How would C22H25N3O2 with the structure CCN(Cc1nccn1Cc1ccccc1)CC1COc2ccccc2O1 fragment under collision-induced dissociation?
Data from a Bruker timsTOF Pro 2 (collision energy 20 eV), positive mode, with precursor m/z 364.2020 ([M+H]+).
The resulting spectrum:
<peakList>
  <ion mz="91.0550" intensity="12" assignment="C7H7+"/>
  <ion mz="171.0926" intensity="100" assignment="C11H11N2+"/>
  <ion mz="206.1180" intensity="7" assignment="C12H16NO2+"/>
  <ion mz="364.2026" intensity="65" assignment="C22H26N3O2+"/>
</peakList>
CCS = 184.3
